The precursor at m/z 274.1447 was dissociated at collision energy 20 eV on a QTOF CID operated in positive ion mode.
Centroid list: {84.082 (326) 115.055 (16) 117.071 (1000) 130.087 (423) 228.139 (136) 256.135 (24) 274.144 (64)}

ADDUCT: [M+H]+
FORMULA: C16H19NO3
SMILES: O=C(NC1(C(=O)O)CCCC1)C1CCc2ccccc21
